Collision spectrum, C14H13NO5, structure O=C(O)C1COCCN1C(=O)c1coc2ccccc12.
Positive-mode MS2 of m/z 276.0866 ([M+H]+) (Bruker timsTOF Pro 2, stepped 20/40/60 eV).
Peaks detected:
86.060 5 C4H8NO+
89.039 26 C7H5+
117.034 4 C8H5O+
145.029 100 C9H5O2+
258.038 5
